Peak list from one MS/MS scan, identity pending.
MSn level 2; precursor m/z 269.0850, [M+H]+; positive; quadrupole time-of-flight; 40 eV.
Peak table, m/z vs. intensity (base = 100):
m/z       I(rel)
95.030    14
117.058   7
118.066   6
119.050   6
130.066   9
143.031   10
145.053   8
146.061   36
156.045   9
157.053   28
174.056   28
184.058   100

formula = C11H10F2N4O2
smiles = Cc1c(C(N)=O)nnn1-c1ccc(OC(F)F)cc1
